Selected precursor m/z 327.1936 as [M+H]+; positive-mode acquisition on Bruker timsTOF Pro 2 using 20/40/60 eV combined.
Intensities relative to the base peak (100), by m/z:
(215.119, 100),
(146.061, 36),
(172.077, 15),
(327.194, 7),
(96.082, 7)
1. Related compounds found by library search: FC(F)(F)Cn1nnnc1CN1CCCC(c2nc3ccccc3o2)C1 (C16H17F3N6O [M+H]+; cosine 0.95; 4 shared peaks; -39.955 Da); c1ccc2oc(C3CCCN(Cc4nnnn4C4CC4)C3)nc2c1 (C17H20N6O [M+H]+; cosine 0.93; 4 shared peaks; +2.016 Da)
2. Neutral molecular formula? C17H22N6O
3. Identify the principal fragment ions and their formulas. 215.119 C13H15N2O+, 172.077 C11H10NO+, 146.061 C9H8NO+, 96.082 C6H10N+
4. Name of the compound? 2-{1-[(1-propyl-1H-1,2,3,4-tetrazol-5-yl)methyl]piperidin-3-yl}-1,3-benzoxazole
5. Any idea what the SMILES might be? CCCn1nnnc1CN1CCCC(c2nc3ccccc3o2)C1
